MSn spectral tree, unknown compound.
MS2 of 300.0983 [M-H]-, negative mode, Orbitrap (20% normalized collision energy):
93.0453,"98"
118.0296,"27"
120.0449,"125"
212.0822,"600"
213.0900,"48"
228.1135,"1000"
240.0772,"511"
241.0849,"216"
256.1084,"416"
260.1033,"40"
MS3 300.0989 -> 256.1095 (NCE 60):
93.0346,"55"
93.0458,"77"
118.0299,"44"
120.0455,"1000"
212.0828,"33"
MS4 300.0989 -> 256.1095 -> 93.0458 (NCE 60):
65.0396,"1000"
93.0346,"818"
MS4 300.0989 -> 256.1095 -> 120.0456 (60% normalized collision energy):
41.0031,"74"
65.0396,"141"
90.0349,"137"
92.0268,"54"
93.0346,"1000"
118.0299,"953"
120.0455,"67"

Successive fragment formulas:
C15H14N3O4- -(CO2)-> C14H14N3O2- -(C9H9NO2)-> C5H5N2-
C15H14N3O4- -(CO2)-> C14H14N3O2- -(C7H8N2O)-> C7H6NO-
formula	C15H15N3O4
smiles	COc1ccc(C(NC(=O)c2cc(C)ncn2)C(=O)O)cc1
